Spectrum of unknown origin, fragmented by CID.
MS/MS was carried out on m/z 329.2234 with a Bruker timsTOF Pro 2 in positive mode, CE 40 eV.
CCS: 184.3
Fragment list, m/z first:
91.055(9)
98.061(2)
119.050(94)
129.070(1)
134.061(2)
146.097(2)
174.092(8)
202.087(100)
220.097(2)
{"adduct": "[M+H]+", "neutral_mass": "328.2151", "precursor_ion": "C20H29N2O2+", "fragments": "202.087 C12H12NO2+, 174.092 C11H12NO+, 119.050 C8H7O+, 91.055 C7H7+", "diagnostic_ions": "91.055 = benzyl/tropylium", "formula": "C20H28N2O2", "rdbe": "8", "groups": "amide; lactam; benzene ring", "smiles": "CCCC1(CNC(=O)c2cccc(CN3CCCC3=O)c2)CCC1"}
